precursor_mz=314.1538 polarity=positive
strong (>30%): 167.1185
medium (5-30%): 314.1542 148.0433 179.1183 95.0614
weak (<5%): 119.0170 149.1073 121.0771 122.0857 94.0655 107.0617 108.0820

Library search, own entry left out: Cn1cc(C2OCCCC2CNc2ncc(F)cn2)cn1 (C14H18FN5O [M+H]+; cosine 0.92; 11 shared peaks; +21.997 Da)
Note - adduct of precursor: [M+H-CH3OH]+
Candidate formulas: C13H21F2N7O2 (+0.8 ppm), C15H27N3O4S (+1.5 ppm), C13H29FNO6P (+3.1 ppm), C10H28ClN7O2S (+4.0 ppm), C12H25F2N3O6 (+4.6 ppm); 46 CHNOPSFCl formulas within 10 ppm
Formula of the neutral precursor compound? C15H27N3O4S
Annotated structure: COC(C)(C)CS(=O)(=O)NCC1CCCOC1c1ccnn1C
Instrument: Bruker timsTOF Pro 2
Which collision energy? 20/40/60 eV combined
